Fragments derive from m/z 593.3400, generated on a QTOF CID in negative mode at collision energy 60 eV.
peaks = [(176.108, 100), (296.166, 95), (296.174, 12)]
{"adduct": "[2M-H]-", "formula": "C19H23NO2", "precursor_ion": "C38H45N2O4-", "fragments": "296.166 C19H22NO2-, 176.108 C11H14NO-", "smiles": "CC(C)(C)c1ccc(C(=O)NCCc2ccc(O)cc2)cc1", "name": "4-tert-butyl-N-[2-(4-hydroxyphenyl)ethyl]benzamide"}
